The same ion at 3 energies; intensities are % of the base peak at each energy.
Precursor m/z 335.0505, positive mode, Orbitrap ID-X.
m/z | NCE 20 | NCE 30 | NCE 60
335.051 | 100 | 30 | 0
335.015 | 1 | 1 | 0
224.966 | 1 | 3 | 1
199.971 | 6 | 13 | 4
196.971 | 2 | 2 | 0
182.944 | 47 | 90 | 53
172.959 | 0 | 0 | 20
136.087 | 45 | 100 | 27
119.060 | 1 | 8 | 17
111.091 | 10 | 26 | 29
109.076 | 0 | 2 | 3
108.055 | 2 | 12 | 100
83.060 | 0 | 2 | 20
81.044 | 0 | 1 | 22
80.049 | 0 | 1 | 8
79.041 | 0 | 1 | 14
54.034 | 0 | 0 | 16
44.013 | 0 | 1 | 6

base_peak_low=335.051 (C14H16BrN4O+); base_peak_high=108.055 (C5H6N3+)
adduct	[M+H]+
fragments	199.971 C7H7BrNO+, 182.944 C7H4BrO+, 136.087 C7H10N3+, 119.060 C7H7N2+, 111.091 C6H11N2+, 108.055 C5H6N3+, 83.060 C4H7N2+, 81.044 C4H5N2+
formula	C14H15BrN4O
smiles	N(N=Cc1cnn(CC)c1C)C(=O)c1cccc(Br)c1
